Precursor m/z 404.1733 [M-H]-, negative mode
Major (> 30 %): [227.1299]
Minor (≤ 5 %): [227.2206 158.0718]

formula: C22H23N5O3
rdbe: 14
smiles: O=C(NCc1ccc2c(c1)OCO2)N1CCCC(c2n[nH]c(-c3ccccc3)n2)C1
instrument: Bruker timsTOF Pro 2
collision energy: 40 eV
ccs: 198.5
